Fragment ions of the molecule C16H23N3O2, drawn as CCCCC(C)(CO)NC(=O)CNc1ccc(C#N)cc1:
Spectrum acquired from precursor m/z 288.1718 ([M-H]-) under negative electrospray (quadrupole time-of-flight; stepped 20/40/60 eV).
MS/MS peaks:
288.172:99[C16H22N3O2-] 270.162:15[C16H20N3O-] 258.154:6 157.041:40[C9H5N2O-] 131.060:23[C8H7N2-] 130.124:100[C7H16NO-] 128.106:11 117.046:83[C7H5N2-] 116.038:4[C7H4N2-] 102.034:82[C7H4N-]
CCS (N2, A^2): 178.4
